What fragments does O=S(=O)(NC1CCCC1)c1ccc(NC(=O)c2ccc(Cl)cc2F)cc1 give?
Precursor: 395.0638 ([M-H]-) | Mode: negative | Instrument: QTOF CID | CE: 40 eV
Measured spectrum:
dominant (over 30%) | 128.9916 [C6H3ClF-] 265.0654 [C12H13N2O3S-]
intermediate (5 to 30%) | 108.9854 [C6H2Cl-] 133.0409 201.1030 222.0583 247.0196
minor (up to 5%) | 197.0031 [C7H5N2O3S-] 199.0869 228.0203 [C13H7ClNO-]
